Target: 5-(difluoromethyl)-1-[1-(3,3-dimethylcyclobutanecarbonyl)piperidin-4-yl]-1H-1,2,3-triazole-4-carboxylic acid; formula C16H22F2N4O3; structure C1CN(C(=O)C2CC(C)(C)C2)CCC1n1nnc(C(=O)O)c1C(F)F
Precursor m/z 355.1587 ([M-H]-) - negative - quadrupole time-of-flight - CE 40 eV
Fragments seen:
- 75.0057 (14)
- 104.0515 (66)
- 124.0576 (74)
- 126.0929 (100) [C7H12NO-]
- 133.0764 (22)
- 144.0630 (34)
- 179.1181 (13)
- 187.0870 (19)
Collision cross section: 197.0
